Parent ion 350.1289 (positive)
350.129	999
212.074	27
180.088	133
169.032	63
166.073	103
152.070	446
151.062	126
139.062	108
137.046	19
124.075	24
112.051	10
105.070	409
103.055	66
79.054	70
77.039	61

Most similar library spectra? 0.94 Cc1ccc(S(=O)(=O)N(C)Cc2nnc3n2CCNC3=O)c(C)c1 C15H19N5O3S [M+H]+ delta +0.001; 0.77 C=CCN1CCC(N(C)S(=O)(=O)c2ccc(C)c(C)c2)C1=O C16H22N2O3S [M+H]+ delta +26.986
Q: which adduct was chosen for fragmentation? [M+H]+
Based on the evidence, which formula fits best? C15H19N5O3S
List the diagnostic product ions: 77.039 = phenyl
Elucidated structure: CCc1ccccc1S(=O)(=O)N(C)Cc1nnc2n1CCNC2=O
Give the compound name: 2-ethyl-N-methyl-N-({8-oxo-5H,6H,7H,8H-[1,2,4]triazolo[4,3-a]pyrazin-3-yl}methyl)benzene-1-sulfonamide
MS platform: Bruker timsTOF Pro 2
CE: 20/40/60 eV combined
Collision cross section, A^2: 178.3
